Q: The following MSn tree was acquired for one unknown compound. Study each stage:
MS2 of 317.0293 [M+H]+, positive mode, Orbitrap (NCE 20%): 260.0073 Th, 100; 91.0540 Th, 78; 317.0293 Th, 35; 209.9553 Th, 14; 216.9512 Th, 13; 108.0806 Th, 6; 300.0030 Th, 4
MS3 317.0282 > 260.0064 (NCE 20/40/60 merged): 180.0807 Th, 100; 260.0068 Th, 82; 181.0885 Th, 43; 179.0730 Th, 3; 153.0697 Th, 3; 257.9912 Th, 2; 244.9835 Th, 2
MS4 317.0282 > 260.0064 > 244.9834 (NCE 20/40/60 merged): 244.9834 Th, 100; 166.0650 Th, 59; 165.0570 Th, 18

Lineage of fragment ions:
C15H14BrN2O+ -(C2H3NO)-> C13H11BrN+ -(CH3)-> C12H8BrN+
formula	C15H13BrN2O
smiles	O=C1CNC(c2ccccc2)c2cc(Br)ccc2N1
